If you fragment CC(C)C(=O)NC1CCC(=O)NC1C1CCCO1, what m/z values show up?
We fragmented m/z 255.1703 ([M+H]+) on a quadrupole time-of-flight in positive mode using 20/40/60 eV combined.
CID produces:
over 30%: m/z 168.102 [C9H14NO2+], 185.129 [C9H17N2O2+]
5 to 30%: m/z 84.044 [C4H6NO+], 85.065 [C5H9O+], 123.081 [C8H11O+], 151.076 [C9H11O2+], 237.160 [C13H21N2O2+], 255.170 [C13H23N2O3+]
